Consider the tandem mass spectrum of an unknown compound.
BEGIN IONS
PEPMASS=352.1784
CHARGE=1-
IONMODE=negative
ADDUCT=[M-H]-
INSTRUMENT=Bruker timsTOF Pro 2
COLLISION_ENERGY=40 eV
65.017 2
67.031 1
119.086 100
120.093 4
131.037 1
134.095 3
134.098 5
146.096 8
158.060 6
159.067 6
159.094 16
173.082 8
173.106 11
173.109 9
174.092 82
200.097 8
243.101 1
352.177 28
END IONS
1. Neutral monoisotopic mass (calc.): 353.1852
2. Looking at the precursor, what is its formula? C19H22N5O2-
3. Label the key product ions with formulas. 173.109 C11H13N2-; 159.094 C10H11N2-; 119.086 C9H11-
4. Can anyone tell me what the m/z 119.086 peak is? C9H11-
5. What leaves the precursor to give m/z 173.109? C8H9N3O2
6. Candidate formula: C19H23N5O2
7. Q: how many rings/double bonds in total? 11
8. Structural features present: amide, phenol, benzene ring, pyrazole
9. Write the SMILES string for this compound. CC(C)c1cccc(-n2cc(O)c(C(=O)NCCCn3cccn3)n2)c1
